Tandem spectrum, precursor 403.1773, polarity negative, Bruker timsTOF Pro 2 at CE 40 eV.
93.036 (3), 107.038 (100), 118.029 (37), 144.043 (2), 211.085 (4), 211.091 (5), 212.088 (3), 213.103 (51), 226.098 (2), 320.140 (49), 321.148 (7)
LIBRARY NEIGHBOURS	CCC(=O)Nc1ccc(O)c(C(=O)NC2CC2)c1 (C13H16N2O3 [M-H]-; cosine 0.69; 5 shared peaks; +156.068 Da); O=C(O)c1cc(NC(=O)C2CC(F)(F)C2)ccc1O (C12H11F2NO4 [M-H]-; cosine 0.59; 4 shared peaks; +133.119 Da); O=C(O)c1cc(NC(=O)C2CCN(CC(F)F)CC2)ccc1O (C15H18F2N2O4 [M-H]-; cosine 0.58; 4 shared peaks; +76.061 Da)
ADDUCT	[M-H]-
CANDIDATE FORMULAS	C23H24N4O3 (-0.7 ppm), C20H25FN4O4 (-3.5 ppm), C11H27F2N8O4P (-3.8 ppm), C15H25FN6O6 (+6.5 ppm), C14H20F4N10 (+9.2 ppm); 120 CHNOPSFCl formulas within 10 ppm
FORMULA	C23H24N4O3
FRAGMENTS	320.140 C19H18N3O2-; 213.103 C13H13N2O-; 118.029 C7H4NO-; 93.036 C6H5O-
GROUPS	amide; urea; benzene ring; piperidine
SMILES	O=C(Nc1cccc(C(=O)N2CCCCC2c2nc3ccccc3o2)c1)NC1CC1
